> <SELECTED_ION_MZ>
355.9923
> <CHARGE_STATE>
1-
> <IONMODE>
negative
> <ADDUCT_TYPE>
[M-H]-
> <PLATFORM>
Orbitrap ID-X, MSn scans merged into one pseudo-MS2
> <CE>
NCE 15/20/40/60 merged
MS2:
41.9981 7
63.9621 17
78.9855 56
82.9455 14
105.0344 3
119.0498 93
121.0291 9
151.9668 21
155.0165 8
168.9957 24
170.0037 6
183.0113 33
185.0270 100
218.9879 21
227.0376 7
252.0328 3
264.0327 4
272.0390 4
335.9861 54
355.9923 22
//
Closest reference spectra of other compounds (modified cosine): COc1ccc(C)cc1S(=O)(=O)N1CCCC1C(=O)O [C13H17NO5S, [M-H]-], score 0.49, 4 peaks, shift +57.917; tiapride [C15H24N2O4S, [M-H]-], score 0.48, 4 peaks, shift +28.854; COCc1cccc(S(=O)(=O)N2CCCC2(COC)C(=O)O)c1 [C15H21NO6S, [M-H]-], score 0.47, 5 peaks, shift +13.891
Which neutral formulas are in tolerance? C12H7ClF2N5O2P (+0.5 ppm), C10H10ClF2N3O5S (-0.6 ppm), C11H8FN5O4S2 (-1.7 ppm), C12H14Cl2FNO4S (-2.5 ppm), C16H6Cl2FN5 (+3.2 ppm); 70 CHNOPSFCl formulas within 5 ppm
Determine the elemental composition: C12H14Cl2FNO4S
Which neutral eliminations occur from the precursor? FH (hydrogen fluoride) to 335.9861
Diagnostic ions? 41.9981 = cyanate
Rings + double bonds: 5
Substructure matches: amide; sulfone; alcohol; benzene ring
Structure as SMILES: CS(=O)(=O)c1ccc(C(O)C(CF)NC(=O)C(Cl)Cl)cc1
What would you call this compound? Florfenicol
